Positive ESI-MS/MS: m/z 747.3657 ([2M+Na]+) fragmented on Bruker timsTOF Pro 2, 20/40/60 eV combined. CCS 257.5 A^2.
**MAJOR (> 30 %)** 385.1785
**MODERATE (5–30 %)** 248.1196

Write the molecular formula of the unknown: C17H26N6OS
Degrees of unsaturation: 8
Report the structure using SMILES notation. Cc1nn(C)cc1NC(=O)N1CCC(CN(C)Cc2scnc2C)C1
